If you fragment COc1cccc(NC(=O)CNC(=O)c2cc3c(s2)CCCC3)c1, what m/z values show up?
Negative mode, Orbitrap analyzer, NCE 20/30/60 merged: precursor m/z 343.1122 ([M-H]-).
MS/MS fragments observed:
41.9981=0.27 107.0374=0.16 118.0107=0.03 122.0608=0.18 137.0427=0.22 149.0425=0.03 176.0542=0.02 177.0668=0.17 192.0339=0.02 205.0616=1.00 220.0436=0.21 343.1113=0.81
